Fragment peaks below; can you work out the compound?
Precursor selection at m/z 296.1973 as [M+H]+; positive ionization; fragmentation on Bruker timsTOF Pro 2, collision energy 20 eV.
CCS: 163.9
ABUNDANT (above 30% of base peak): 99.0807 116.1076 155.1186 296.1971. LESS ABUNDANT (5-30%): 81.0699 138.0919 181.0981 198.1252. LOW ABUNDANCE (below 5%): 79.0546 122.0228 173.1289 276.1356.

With [M+H]+ as the ion type, we get M = 296.1973 - 1.0073 = 295.1900.
Got 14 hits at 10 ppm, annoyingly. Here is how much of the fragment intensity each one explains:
C8H25N9OS -0.9 ppm, 88%
C15H25N3O3 +1.5 ppm, 97%
C8H22FN9O2 +6.7 ppm, 87%
Formula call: C15H25N3O3 | +1.5 ppm | RDBE 5
Working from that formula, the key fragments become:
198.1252 C9H16N3O2+, loss of C6H10O
181.0981 C9H13N2O2+, loss of C6H13NO
155.1186 C8H15N2O+, loss of C7H11NO2
138.0919 C8H12NO+, loss of C7H14N2O2
116.1076 C6H14NO+, loss of C9H12N2O2
99.0807 C6H11O+, loss of C9H15N3O2
81.0699 C6H9+, loss of C9H17N3O3
These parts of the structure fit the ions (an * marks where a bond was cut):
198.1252 *NC(=O)NCC(C)c1c(C)noc1C
181.0981 *C(=O)NCC(C)c1c(C)noc1C
155.1186 *NCC(C)c1c(C)noc1C
138.0919 *CC(C)c1c(C)noc1C
Everything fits 3-[2-(3,5-dimethyl-1,2-oxazol-4-yl)propyl]-1-(oxepan-4-yl)urea, C15H25N3O3, SMILES N(C(=O)NCC(C)c1c(C)noc1C)C1CCCOCC1.
